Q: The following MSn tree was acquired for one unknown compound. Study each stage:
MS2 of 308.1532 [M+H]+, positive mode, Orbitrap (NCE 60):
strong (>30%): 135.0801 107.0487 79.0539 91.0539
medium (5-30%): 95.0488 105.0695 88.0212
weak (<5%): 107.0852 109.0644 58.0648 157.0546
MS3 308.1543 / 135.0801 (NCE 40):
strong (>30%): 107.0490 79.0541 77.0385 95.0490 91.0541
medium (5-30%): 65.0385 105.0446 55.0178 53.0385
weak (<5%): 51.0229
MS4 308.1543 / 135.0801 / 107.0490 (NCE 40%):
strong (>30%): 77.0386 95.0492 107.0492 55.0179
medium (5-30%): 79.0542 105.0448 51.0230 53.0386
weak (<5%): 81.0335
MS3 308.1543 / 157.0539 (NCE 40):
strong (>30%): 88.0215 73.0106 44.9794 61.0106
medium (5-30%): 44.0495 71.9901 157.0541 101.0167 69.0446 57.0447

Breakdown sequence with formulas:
C14H22N5OS+, minus C5H11N5S gives C9H11O+, minus C2H4 gives C7H7O+
C14H22N5OS+, minus C9H13NO gives C5H9N4S+
Formula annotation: C14H21N5OS
Top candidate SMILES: CCOc1cccc(CNCCCSc2nnnn2C)c1
